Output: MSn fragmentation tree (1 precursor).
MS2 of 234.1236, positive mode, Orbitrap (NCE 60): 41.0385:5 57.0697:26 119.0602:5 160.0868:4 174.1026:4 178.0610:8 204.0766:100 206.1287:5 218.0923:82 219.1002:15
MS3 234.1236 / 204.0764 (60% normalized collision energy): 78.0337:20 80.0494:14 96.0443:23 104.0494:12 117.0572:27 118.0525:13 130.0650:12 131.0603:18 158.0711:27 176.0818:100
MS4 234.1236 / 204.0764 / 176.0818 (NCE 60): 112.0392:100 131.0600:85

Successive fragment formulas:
C12H16N3O2+, minus C2H6 gives C10H10N3O2+, minus CO gives C9H10N3O+
{"adduct": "[M+H]+", "formula": "C12H15N3O2", "smiles": "Cn1nc(C(C)(C)C)c2cc(C(=O)O)cnc21"}
